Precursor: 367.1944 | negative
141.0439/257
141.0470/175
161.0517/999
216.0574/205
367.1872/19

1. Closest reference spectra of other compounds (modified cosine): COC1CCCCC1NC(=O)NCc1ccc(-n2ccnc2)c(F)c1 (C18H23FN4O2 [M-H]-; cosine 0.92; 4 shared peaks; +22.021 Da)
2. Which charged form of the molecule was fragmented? [M-H]-
3. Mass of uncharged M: 368.2012
4. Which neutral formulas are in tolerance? C21H25FN4O (+1.2 ppm), C24H24N4 (+4.3 ppm), C10H25FN10O4 (-7.5 ppm), C16H32O9 (-8.0 ppm), C11H29ClN10S (+8.4 ppm); 48 CHNOPSFCl formulas within 10 ppm
5. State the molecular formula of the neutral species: C21H25FN4O
6. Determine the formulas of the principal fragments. 216.0574 C11H7FN3O-, 161.0517 C9H6FN2-, 141.0439 C9H5N2-
7. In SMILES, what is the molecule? C(=O)(NCc1ccc(-n2ccnc2)c(F)c1)N1CCCC2(CC=CCC2)C1
8. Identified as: N-{[3-fluoro-4-(1H-imidazol-1-yl)phenyl]methyl}-2-azaspiro[5.5]undec-8-ene-2-carboxamide
9. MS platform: Bruker timsTOF Pro 2
10. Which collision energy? 40 eV
11. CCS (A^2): 196.0
